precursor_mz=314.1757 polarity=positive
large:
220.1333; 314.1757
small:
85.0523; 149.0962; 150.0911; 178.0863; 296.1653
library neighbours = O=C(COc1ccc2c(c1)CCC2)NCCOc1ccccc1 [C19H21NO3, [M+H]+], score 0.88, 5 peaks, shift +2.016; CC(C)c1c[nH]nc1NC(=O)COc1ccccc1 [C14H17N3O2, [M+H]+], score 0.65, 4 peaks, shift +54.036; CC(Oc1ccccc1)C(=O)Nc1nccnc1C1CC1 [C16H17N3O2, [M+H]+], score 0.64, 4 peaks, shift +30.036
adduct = [M+H]+
formula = C19H23NO3
precursor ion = C19H24NO3+
smiles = CC(C)c1ccc(OCC(=O)NCCOc2ccccc2)cc1
instrument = Orbitrap ID-X
collision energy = 15% (normalized)
